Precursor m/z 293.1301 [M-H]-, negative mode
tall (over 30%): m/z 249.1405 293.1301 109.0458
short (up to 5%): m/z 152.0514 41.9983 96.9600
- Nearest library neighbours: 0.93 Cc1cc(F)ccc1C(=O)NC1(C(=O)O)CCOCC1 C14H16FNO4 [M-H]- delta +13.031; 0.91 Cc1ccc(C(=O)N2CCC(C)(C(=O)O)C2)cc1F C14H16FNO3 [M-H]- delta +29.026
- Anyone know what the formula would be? C15H19FN2O3
- Which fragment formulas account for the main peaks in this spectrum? 249.1405 C14H18FN2O-; 152.0514 C8H7FNO-; 109.0458 C7H6F-
- Give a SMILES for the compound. Cc1cc(C(=O)N2CCCN(CC(=O)O)CC2)ccc1F
- Instrument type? Orbitrap ID-X, MSn scans merged into one pseudo-MS2
- CE: merged NCE 20/30/40/60
